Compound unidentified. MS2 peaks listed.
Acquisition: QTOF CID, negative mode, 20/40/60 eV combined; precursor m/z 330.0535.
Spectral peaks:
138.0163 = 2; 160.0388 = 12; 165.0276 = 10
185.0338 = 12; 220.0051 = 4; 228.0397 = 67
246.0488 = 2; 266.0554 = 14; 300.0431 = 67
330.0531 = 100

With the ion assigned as [M-H]-, the free molecule has mass 330.0535 + 1.0073 = 331.0608.
Mass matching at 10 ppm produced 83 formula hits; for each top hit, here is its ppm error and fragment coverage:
C9H18ClN3O6S +0.9 ppm, 100%
C13H12F3N3O2S +1.6 ppm, 100%
C10H13F4N3O3S -1.8 ppm, 100%
C11H9N9O2S +2.4 ppm, 100%
C9H14N7O3PS -2.6 ppm, 100%
Fragment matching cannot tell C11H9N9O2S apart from C13H12F3N3O2S; the correct formula is C13H12F3N3O2S (+1.6 ppm, RDBE 8).
Product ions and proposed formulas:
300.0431 C12H9F3N3OS-, loss of formaldehyde (CH2O)
185.0338 C8H4F3N2-, loss of C5H7NO2S
160.0388 C7H5F3N-, loss of C6H6N2O2S
Pieces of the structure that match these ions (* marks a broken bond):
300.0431 *Cc1csc(NC(=O)c2cc(C(F)(F)F)cnc2C)n1
160.0388 *c1cc(C(F)(F)F)cnc1C
The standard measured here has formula C13H12F3N3O2S and structure Cc1ncc(C(F)(F)F)cc1C(=O)Nc1nc(CCO)cs1.
